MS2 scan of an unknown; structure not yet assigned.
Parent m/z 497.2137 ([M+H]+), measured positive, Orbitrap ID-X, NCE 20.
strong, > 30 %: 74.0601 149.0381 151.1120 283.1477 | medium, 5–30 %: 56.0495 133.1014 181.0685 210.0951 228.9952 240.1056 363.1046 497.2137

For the [M+H]+ case the neutral comes to 497.2137 - 1.0073 = 496.2064 Da.
Elemental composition C24H36N2O5S2 (-0.3 ppm, RDBE 8), picked from 157 formulas within 5 ppm.
Fragment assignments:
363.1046 C14H23N2O5S2+, loss of C10H14
283.1477 C14H23N2O2S+, loss of C10H14O3S
240.1056 C12H18NO2S+, loss of C12H19NO3S
181.0685 C10H13OS+, loss of C14H24N2O4S
149.0381 C4H9N2O2S+, loss of C20H28O3S
133.1014 C10H13+, loss of C14H24N2O5S2
74.0601 C3H8NO+, loss of C21H29NO4S2
Confirmed: Cc1cc(C)c(C)c(S(=O)(=O)NCCN(CCO)S(=O)(=O)c2c(C)c(C)cc(C)c2C)c1C (C24H36N2O5S2).
